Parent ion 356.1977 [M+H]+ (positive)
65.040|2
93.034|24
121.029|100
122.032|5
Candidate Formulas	C20H25N3O3 (+2.3 ppm), C18H22FN7 (-4.6 ppm), C17H26F5NO (-8.5 ppm); 43 CHNOPSFCl formulas within 10 ppm
Formula	C20H25N3O3
Fragments	121.029 C7H5O2+; 93.034 C6H5O+
Rdbe	10
Smiles	Cc1nnc(C2CCCN(C(=O)c3ccc(OC4CCC4)cc3)C2C)o1
Instrument	Bruker timsTOF Pro 2
Collision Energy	60 eV
Ccs	191.7
